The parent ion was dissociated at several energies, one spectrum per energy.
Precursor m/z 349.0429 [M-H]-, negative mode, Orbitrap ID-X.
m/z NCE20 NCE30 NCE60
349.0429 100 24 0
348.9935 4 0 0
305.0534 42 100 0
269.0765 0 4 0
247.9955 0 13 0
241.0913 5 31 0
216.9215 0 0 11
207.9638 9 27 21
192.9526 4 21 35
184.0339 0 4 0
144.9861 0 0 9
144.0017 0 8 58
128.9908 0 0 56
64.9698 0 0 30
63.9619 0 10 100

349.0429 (C13H15ClFN2O4S-) is most intense at low collision energy but is overtaken by 63.9619 (O2S-) at high collision energy.
1. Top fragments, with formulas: 305.0534 C12H15ClFN2O2S-; 247.9955 C9H8ClFNO2S-; 207.9638 C6H4ClFNO2S-; 192.9526 C6H3ClFO2S-; 128.9908 C6H3ClF-; 64.9698 HO2S-; 63.9619 O2S-
2. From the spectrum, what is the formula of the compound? C13H16ClFN2O4S
3. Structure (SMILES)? O=C(O)CN1CCC(NS(=O)(=O)c2cc(F)cc(Cl)c2)CC1
4. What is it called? 2-[4-(3-chloro-5-fluorobenzenesulfonamido)piperidin-1-yl]acetic acid
